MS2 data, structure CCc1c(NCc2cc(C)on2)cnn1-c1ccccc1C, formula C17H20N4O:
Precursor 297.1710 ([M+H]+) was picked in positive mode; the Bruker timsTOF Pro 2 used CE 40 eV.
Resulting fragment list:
Mass      I(rel) %
===================
91.055    48.2
118.066   47.8
146.097   100.0
159.093   29.3
172.089   27.7
183.093   28.7
186.104   29.8
214.135   26.5
